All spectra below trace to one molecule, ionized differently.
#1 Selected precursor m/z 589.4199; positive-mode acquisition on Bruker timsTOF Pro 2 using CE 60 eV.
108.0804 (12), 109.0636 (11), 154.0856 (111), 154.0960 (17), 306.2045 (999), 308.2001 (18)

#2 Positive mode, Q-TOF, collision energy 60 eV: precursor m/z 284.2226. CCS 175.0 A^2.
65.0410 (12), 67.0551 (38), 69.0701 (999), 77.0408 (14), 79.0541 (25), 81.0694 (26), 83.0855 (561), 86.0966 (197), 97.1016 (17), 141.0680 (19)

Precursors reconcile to 283.2153 from 589.4199 as [2M+Na]+; 283.2153 from 284.2226 as [M+H]+.
1. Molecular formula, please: C16H29NO3
2. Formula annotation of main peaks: from the [M+H]+ precursor, 86.0966 C5H12N+; 83.0855 C6H11+; 69.0701 C5H9+; 67.0551 C5H7+
3. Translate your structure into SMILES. CC(C)CC(NC(=O)C1CCC(C(C)C)CC1)C(=O)O
